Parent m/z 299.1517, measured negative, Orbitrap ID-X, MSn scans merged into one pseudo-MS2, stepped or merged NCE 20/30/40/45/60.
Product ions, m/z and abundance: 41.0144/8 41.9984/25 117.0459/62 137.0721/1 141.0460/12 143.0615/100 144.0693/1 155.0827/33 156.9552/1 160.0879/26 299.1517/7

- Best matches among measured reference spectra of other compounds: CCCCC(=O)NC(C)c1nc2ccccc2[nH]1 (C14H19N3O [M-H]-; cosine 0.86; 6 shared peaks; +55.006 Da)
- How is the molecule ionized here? [M-H]-
- Possible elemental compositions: C16H20N4O2 (+1.2 ppm), C11H23F3N4S (-1.9 ppm), C13H24ClF3N2 (+3.2 ppm); 13 CHNOPSFCl formulas within 5 ppm
- Which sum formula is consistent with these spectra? C16H20N4O2
- Which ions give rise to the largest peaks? 160.0879 C9H10N3-; 155.0827 C7H11N2O2-; 143.0615 C9H7N2-; 141.0460 C9H5N2-; 117.0459 C7H5N2-; 41.9984 CNO-
- Structure, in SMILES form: CC(NC(=O)C1CCN(C)C(=O)C1)c1nc2ccccc2[nH]1
